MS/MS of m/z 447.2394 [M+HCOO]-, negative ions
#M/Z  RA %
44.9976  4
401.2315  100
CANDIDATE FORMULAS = C15H28F2N10O (-0.9 ppm), C24H34O5 (+1.4 ppm), C11H35N10O2PS (+2.3 ppm), C19H34F4O4 (+4.7 ppm); 29 CHNOPSFCl formulas within 5 ppm
FORMULA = C24H34O5
CLASS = Steroids and steroid derivatives / Bile acids, alcohols and derivatives
NAME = dehydrocholic acid
SMILES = CC(CCC(=O)O)C1CCC2C3C(=O)CC4CC(=O)CCC4(C)C3CC(=O)C12C
INSTRUMENT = Orbitrap ID-X
COLLISION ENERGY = NCE 20
